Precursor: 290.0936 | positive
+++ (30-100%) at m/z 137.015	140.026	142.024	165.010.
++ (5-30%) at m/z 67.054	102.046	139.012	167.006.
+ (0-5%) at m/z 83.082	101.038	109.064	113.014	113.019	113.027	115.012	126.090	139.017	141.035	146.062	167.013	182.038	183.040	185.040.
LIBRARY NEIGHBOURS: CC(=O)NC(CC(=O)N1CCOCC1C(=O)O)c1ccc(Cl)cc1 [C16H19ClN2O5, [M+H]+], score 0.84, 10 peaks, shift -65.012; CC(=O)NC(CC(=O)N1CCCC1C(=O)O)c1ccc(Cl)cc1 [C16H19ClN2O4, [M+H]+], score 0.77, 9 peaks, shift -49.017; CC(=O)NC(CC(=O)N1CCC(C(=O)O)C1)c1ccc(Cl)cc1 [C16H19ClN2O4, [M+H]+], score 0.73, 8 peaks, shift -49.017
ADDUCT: [M+H-CH3OH]+
NEUTRAL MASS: 321.1132
CANDIDATE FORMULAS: C17H20ClNO3 (-2.0 ppm), C10H20ClN7OS (-4.1 ppm), C14H19F3NO2P (+6.2 ppm), C13H13F2N7O (-7.6 ppm); 52 CHNOPSFCl formulas within 10 ppm
FORMULA: C17H20ClNO3
FRAGMENTS: 165.010 C9H6ClO+, 140.026 C7H7ClN+, 137.015 C8H6Cl+, 102.046 C8H6+, 67.054 C5H7+
RDBE: 8
GROUPS: ester; amide; methoxy; benzene ring; aryl chloride
SMILES: COC(=O)CC(NC(=O)CC1C=CCC1)c1ccccc1Cl
NAME: methyl 3-(2-chlorophenyl)-3-[2-(cyclopent-2-en-1-yl)acetamido]propanoate
INSTRUMENT: Bruker timsTOF Pro 2
COLLISION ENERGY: 40 eV
CCS: 160.2
